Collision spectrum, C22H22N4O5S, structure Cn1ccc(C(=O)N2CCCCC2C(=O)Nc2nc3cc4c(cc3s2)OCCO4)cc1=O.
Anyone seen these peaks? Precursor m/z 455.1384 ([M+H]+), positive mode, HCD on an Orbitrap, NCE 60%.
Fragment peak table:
136.0391 Th / 100;
80.0492 Th / 16;
219.1130 Th / 11;
126.0546 Th / 10;
108.0441 Th / 5;
247.1081 Th / 4;
96.0441 Th / 2;
67.0176 Th / 2
